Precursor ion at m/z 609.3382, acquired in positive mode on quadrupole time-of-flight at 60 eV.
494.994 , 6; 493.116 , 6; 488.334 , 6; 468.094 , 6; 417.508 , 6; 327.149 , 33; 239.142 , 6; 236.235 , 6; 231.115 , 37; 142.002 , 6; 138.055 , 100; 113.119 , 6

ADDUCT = [2M+H]+
FORMULA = C14H20N6O2
PRECURSOR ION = C28H41N12O4+
NAME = N,N-dimethyl-4-[3-(1-methyl-1H-imidazol-2-yl)-1,2,4-oxadiazol-5-yl]piperidine-1-carboxamide
SMILES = Cn1ccnc1-c1noc(C2CCN(C(=O)N(C)C)CC2)n1
